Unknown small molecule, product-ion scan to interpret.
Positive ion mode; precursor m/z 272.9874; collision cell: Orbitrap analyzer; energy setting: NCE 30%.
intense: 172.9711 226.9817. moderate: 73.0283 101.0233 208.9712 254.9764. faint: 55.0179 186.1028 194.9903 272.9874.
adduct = [M+H]+
neutral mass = 271.9797
precursor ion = C9H10BrN2O3+
fragments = 226.9817 C8H8BrN2O+; 172.9711 C5H6BrN2+; 101.0233 C4H5O3+
neutral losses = CH2O2 (formic acid (or H2O + CO)) to 226.9817
formula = C9H9BrN2O3
rdbe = 6
class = N-arylamides
groups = carboxylic acid, amide, pyridine, aryl bromide
smiles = c1cc(Br)cnc1NC(=O)CCC(=O)O
name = Bikinin
